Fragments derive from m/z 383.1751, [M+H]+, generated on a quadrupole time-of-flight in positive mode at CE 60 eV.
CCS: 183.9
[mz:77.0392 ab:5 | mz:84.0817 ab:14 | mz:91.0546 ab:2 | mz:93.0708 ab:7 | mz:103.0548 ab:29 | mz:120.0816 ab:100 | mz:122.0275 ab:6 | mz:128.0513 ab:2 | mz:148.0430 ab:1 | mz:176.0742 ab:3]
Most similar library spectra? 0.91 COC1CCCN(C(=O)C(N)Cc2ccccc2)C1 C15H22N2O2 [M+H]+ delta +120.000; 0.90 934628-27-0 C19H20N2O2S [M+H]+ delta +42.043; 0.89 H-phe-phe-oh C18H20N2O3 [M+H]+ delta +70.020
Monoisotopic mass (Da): 382.1675
Formula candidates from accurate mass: C18H32Cl2O4 (+0.2 ppm), C17H26N4O4S (+0.9 ppm), C15H28F5O3P (-4.7 ppm), C15H25F3N4O2S (+7.3 ppm); 89 CHNOPSFCl formulas within 10 ppm
Deduce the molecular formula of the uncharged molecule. C17H26N4O4S
Which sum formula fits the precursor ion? C17H27N4O4S+
Rings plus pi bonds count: 7
Which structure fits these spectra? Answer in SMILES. CCS(=O)(=O)N1CCC(NC(=O)C(Cc2ccccc2)NC(N)=O)CC1
